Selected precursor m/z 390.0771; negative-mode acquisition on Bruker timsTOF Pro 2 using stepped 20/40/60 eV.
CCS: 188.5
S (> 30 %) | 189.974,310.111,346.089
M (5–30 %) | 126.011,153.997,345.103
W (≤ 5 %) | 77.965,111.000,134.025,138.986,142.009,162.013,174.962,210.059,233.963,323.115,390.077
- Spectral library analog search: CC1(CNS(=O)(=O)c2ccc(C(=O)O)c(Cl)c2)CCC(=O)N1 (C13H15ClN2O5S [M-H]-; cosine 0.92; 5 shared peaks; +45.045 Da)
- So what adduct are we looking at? [M-H]-
- Formula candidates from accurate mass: C11H20Cl2F5N3O2 (-2.3 ppm), C16H22ClNO6S (-3.2 ppm), C18H10F5N5 (-3.2 ppm), C14H19Cl2N5O4 (+7.6 ppm); 162 CHNOPSFCl formulas within 10 ppm
- Suggest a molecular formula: C16H22ClNO6S
- Formula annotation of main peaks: 346.089 C15H21ClNO4S-, 310.111 C15H20NO4S-, 189.974 C6H5ClNO2S-, 174.962 C6H4ClO2S-, 153.997 C6H4NO2S-
- SMILES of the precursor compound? CC(C)(CNS(=O)(=O)c1ccc(C(=O)O)c(Cl)c1)C1(O)CCOCC1
